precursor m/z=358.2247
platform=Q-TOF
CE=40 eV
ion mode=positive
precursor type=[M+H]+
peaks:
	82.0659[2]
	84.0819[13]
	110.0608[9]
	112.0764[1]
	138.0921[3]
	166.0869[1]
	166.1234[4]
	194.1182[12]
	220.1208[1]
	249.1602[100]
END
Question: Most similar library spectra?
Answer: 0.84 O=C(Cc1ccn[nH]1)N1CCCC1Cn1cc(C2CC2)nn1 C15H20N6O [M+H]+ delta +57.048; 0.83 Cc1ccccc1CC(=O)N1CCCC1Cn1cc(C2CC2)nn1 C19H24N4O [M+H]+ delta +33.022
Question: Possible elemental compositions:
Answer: C11H29ClFN9O (+1.9 ppm), C19H27N5O2 (+2.7 ppm), C16H31ClF3N3 (+4.4 ppm), C16H31N5O2S (-6.8 ppm); 29 CHNOPSFCl formulas within 10 ppm
Question: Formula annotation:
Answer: C19H27N5O2
Question: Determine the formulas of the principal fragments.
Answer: 249.1602 C14H21N2O2+, 194.1182 C11H16NO2+, 84.0819 C5H10N+
Question: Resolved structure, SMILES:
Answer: CCc1noc(CC)c1CC(=O)N1CCCC1Cn1cc(C2CC2)nn1
